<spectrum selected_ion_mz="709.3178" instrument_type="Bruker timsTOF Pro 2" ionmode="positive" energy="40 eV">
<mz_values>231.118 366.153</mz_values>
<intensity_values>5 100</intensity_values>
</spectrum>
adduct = [2M+Na]+
formula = C17H21N5O3
rdbe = 10
